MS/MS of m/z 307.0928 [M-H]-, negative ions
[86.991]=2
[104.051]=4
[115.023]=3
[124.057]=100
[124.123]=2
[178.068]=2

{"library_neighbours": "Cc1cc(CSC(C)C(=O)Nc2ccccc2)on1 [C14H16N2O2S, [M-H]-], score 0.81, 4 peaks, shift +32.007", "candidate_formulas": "C13H11F3N6 (+1.1 ppm), C15H17FN2O2S (+1.9 ppm), C12H16ClF3N4 (-4.8 ppm), C17H18ClFO2 (+6.9 ppm); 53 CHNOPSFCl formulas within 10 ppm", "formula": "C15H17FN2O2S", "groups": "amide; thioether; benzene ring; aryl fluoride", "smiles": "Cc1cc(CSC(C)C(=O)Nc2ccc(C)c(F)c2)on1", "name": "N-(3-fluoro-4-methylphenyl)-2-{[(3-methyl-1,2-oxazol-5-yl)methyl]sulfanyl}propanamide", "instrument": "Bruker timsTOF Pro 2", "collision_energy": "40 eV", "ccs": "172.0"}
